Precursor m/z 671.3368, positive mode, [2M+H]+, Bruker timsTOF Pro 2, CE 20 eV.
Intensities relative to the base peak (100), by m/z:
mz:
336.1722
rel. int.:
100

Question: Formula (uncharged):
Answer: C17H22FN3O3
